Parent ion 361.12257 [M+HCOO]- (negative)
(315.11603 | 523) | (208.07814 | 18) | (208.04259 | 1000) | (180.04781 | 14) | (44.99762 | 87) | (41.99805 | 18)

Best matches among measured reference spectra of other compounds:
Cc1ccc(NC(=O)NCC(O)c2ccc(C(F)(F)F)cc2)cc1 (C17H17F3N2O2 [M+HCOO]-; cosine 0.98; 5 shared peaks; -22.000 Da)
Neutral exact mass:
316.1245
Formula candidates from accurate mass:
C17H20N2O2S (-0.6 ppm), C8H22FN6O2PS (-0.9 ppm), C9H24N4O4S2 (+1.5 ppm), C11H23Cl2FN4O (+3.4 ppm); 26 CHNOPSFCl formulas within 5 ppm
Formula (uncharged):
C17H20N2O2S
Which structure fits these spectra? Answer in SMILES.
CSc1ccc(C(O)CNC(=O)Nc2ccccc2C)cc1
Instrument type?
Orbitrap ID-X
Energy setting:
NCE 15
